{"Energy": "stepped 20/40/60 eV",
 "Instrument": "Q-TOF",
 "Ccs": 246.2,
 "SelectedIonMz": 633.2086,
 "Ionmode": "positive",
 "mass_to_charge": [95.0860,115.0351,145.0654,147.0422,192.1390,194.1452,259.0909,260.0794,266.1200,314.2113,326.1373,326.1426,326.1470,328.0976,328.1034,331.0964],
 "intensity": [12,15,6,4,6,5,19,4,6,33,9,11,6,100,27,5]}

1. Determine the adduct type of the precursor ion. [2M+Na]+
2. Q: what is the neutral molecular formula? C16H19NO3S
3. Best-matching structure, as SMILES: CCOc1ccc2c(c1)C=C(C(=O)N1CCSCC1)CO2
4. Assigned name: 4-(6-ethoxy-2H-chromene-3-carbonyl)thiomorpholine
